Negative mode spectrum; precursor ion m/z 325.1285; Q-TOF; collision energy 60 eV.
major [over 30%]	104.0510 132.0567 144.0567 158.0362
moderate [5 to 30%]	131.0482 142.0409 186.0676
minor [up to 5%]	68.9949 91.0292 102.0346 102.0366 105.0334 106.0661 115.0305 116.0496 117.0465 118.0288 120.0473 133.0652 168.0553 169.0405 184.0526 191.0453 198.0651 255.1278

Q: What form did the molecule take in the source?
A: [M-H]-
Q: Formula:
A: C15H17F3N4O
Q: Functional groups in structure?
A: amide, tertiary amine, benzene ring, piperidine, pyrazole, trifluoromethyl
Q: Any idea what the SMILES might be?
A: O=C(Nc1ccc2c[nH]nc2c1)C1CCCN(CC(F)(F)F)C1
